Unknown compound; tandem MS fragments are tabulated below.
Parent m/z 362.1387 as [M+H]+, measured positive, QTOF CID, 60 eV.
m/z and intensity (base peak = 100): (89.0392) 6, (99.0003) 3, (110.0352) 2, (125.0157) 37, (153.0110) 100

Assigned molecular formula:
C17H20ClN5O2
Any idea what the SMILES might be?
Cc1ccc(C(=O)N2CCC(n3cnc(C(N)=O)c3N)CC2)c(Cl)c1
